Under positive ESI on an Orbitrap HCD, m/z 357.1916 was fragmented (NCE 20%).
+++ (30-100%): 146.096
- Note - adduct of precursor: [M+H]+
- Molecular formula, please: C19H24N4O3
- Product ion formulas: 146.096 C10H12N+
- RDBE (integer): 10
- Assigned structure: CCc1nnc(C2CC(O)CN2C(=O)C(C)N2CCc3ccccc32)o1
